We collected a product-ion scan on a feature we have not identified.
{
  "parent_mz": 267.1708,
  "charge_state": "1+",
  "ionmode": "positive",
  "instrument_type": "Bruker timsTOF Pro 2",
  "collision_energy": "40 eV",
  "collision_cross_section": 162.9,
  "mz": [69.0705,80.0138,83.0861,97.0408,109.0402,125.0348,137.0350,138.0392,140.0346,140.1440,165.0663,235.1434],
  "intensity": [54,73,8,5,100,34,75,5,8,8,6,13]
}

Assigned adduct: [M+H]+. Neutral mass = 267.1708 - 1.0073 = 266.1635 Da.
Tolerance 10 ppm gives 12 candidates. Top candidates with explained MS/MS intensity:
C14H22N2O3 +1.8 ppm, 94%
C9H23ClN6O +5.0 ppm, 53%
C8H23N6O2P +5.7 ppm, 23%
With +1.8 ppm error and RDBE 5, C14H22N2O3 fits the fragments better than the alternatives.
Given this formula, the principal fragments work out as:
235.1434 C13H19N2O2+, loss of methanol (CH4O)
140.1440 C9H18N+, loss of C5H5NO3
140.0346 C6H6NO3+, loss of C8H17N
137.0350 C6H5N2O2+, loss of C8H18O
125.0348 C5H5N2O2+, loss of C9H18O
109.0402 C5H5N2O+, loss of C9H18O2
83.0861 C6H11+, loss of C8H12N2O3
80.0138 C4H2NO+, loss of C10H21NO2
69.0705 C5H9+, loss of C9H14N2O3
Conclusion: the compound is o1ncc(C(=O)OC)c1CN1CCCC1C(C)(C)C, formula C14H22N2O3.
